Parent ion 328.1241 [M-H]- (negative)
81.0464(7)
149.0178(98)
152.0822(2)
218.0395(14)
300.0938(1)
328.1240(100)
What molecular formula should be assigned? C16H19N5OS. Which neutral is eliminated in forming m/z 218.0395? C6H10N2. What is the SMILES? CCn1nc(C)cc1C(=O)NCCNc1nc2ccccc2s1. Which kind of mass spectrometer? Bruker timsTOF Pro 2. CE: stepped 20/40/60 eV. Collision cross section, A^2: 177.6.
